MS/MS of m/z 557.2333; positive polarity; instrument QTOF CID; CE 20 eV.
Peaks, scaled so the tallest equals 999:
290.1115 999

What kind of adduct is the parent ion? [2M+Na]+
What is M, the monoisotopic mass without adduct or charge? 267.1219
What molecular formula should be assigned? C12H17N3O4
Main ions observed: 290.1115 C12H17N3NaO4+
